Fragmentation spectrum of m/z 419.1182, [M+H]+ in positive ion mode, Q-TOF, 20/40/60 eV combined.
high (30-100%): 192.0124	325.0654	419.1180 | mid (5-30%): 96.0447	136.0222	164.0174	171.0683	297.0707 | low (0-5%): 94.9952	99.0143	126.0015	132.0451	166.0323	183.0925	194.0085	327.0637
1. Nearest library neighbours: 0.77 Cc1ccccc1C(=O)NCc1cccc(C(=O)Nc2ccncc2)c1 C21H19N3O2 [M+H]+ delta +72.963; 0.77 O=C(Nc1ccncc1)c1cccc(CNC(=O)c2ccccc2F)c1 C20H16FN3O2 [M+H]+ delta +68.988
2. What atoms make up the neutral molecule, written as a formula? C22H18N4O3S
3. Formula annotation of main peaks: 325.0654 C17H13N2O3S+; 192.0124 C9H6NO2S+; 164.0174 C8H6NOS+; 136.0222 C7H6NS+; 96.0447 C5H6NO+
4. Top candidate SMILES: c1cc(C(=O)Nc2ccncc2)ccc1CNC(=O)c1coc(-c2csc(C)n2)c1
